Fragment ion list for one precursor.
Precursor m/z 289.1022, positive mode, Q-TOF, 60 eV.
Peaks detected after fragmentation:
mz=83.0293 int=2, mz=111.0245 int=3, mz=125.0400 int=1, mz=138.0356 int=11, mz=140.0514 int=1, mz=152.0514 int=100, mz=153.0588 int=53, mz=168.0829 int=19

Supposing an [M+H]+ ion, M works out to 289.1022 - 1.0073 = 288.0949 Da.
Neutral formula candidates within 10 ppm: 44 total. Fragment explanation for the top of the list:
C10H11F3N6O +1.0 ppm, 100%
C12H17FN2O3S +1.8 ppm, 100%
C15H16N2O2S +5.8 ppm, 100%
Fragment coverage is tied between C12H17FN2O3S and C10H11F3N6O; the assignment is C12H17FN2O3S (+1.8 ppm, RDBE 5).
MS2 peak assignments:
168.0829 C9H11FNO+, loss of C3H7NO2S
152.0514 C8H7FNO+, loss of C4H11NO2S
138.0356 C7H5FNO+, loss of C5H13NO2S
Candidate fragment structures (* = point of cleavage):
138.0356 *N(*)c1ccc(F)cc1OC
This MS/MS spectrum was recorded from COc1cc(F)ccc1N1CCN(S(C)(=O)=O)CC1, which has the formula C12H17FN2O3S.
